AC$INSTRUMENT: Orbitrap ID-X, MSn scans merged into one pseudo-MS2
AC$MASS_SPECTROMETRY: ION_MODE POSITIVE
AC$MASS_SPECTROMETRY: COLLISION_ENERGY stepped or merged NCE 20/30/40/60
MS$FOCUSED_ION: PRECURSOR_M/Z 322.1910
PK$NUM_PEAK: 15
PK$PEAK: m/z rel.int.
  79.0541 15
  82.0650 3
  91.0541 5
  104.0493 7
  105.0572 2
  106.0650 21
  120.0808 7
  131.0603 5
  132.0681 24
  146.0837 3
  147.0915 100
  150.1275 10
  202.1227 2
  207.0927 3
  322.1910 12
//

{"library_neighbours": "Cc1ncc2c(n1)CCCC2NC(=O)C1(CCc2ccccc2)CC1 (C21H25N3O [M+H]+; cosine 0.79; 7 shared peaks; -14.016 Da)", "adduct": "[M+H]+", "neutral_mass": "321.1841", "formula": "C20H23N3O", "precursor_ion": "C20H24N3O+", "smiles": "c1c(NC(=O)NC(C)CCc2ccccc2)c2ccccc2n1C"}
